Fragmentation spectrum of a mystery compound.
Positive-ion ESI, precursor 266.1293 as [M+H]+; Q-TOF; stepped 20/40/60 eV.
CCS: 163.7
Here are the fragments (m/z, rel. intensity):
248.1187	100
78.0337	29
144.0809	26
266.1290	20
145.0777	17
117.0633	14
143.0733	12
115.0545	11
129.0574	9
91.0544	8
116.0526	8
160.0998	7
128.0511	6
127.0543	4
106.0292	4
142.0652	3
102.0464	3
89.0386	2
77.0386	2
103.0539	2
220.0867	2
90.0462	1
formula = C16H15N3O
smiles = CCn1ccc2cc(NC(=O)c3ccccn3)ccc21
